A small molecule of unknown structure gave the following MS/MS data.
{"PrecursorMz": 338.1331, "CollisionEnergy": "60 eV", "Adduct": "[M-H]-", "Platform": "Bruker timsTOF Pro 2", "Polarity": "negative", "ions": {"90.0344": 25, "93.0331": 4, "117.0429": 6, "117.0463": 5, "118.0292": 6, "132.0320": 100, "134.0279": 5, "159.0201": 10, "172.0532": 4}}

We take [M-H]-, so the intact neutral weighs 338.1331 + 1.0073 = 339.1404 Da.
49 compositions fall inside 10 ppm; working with C16H19F2N3O3 (+2.7 ppm; RDBE 8).
Consistent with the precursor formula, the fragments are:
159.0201 C8H3N2O2-, loss of C8H15F2NO
132.0320 C7H4N2O-, loss of C9H14F2NO2
118.0292 C7H4NO-, loss of C9H14F2N2O2
117.0463 C7H5N2-, loss of C9H13F2NO3
93.0331 C6H5O-, loss of C10H13F2N3O2
Give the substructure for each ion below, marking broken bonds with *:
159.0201 *Oc1cccn2ncc(C(*)=O)c12
132.0320 *Oc1cccn2ncc(*)c12
117.0463 *c1cccn2ncc(*)c12
Correct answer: COc1cccn2ncc(C(=O)NCC3(O)CCC(F)(F)CC3)c12 with formula C16H19F2N3O3
